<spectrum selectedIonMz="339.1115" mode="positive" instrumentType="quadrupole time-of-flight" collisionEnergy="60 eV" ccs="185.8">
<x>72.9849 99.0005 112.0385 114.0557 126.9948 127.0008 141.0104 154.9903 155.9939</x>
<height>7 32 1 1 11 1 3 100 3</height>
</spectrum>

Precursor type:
[M+H]+
Q: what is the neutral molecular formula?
C16H19ClN2O4
Q: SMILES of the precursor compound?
O=C(c1ccc(OC(C)C)cc1Cl)N1CC2(CN(C)C(=O)O2)C1
